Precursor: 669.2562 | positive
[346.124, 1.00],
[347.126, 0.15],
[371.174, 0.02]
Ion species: [2M+Na]+
Mass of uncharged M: 323.1333
Anyone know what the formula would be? C17H19F2NO3
Double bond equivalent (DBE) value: 8
MS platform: Bruker timsTOF Pro 2
Energy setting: 20 eV
CCS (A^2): 248.5
